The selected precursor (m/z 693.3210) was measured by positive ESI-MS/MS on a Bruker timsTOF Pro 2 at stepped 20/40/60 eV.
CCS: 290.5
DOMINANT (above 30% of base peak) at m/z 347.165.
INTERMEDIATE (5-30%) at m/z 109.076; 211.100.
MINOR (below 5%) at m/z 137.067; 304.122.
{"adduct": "[2M+H]+", "neutral_mass": "346.1560", "formula": "C18H23ClN4O", "precursor_ion": "C36H47Cl2N8O2+", "fragments": "211.100 C11H16ClN2+, 109.076 C6H9N2+", "smiles": "Cc1n[nH]c(C)c1CC(=O)N1CCN(c2cccc(Cl)c2C)CC1", "name": "1-[4-(3-chloro-2-methylphenyl)piperazin-1-yl]-2-(3,5-dimethyl-1H-pyrazol-4-yl)ethan-1-one"}
